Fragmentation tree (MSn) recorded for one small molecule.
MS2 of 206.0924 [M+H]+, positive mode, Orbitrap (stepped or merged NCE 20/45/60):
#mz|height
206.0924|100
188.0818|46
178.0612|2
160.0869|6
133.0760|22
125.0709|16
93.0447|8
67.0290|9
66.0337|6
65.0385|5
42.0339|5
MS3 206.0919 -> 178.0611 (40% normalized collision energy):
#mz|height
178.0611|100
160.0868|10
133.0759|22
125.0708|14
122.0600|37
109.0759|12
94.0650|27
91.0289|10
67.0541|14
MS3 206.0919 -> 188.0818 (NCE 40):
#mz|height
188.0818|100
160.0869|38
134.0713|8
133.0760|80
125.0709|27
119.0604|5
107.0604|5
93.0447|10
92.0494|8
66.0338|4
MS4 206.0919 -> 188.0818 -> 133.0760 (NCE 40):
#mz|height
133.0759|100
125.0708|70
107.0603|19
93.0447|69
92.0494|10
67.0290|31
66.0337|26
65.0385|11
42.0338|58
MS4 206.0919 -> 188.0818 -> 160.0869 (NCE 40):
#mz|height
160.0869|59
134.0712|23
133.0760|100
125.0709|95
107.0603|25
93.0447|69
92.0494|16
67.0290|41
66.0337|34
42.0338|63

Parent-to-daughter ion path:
C10H12N3O2+ -(C2H4)-> C8H8N3O2+
C10H12N3O2+ -(H2O)-> C10H10N3O+ -(C2HNO)-> C8H9N2+
C10H12N3O2+ -(H2O)-> C10H10N3O+ -(CO)-> C9H10N3+
1. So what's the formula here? C10H11N3O2
2. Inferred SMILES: Cc1cc(C)n2nc(C)c(C(=O)O)c2n1
